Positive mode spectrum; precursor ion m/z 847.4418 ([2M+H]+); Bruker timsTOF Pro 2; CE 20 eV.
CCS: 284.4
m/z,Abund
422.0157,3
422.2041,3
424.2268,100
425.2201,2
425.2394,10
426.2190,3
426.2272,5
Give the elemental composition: C21H33N3O4S
